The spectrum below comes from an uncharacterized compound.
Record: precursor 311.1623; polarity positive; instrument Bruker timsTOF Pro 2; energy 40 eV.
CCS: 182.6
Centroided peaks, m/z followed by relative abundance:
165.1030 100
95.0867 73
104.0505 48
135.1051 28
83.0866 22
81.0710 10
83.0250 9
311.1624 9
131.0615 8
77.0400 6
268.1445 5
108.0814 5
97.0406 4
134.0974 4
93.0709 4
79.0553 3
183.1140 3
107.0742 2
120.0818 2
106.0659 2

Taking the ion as [M+H]+, the neutral mass is 311.1623 - 1.0073 = 310.1550 Da.
10 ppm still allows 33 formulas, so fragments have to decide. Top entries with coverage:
C13H19FN6O2 -1.1 ppm, 100%
C16H18N6O +2.6 ppm, 100%
C15H22N2O5 +6.9 ppm, 100%
NOTE: C16H18N6O and C15H22N2O5 tie on coverage -> reporting C16H18N6O (+2.6 ppm, RDBE 11)
Given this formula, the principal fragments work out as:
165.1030 C9H13N2O+, loss of C7H6N4
131.0615 C8H7N2+, loss of C8H12N4O
97.0406 C4H5N2O+, loss of C12H14N4
83.0866 C6H11+, loss of C10H8N6O
83.0250 C3H3N2O+, loss of C13H16N4
81.0710 C6H9+, loss of C10H10N6O
79.0553 C6H7+, loss of C10H12N6O
77.0400 C6H5+, loss of C10H14N6O; phenyl
Substructures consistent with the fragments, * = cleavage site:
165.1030 *Cc1noc(C2CCCCC2)n1
83.0866 *C1CCCCC1
83.0250 *Cc1noc(*)n1
81.0710 *C1CCCCC1
Compound: c1ccc(-c2nnn(Cc3noc(C4CCCCC4)n3)n2)cc1; Formula: C16H18N6O
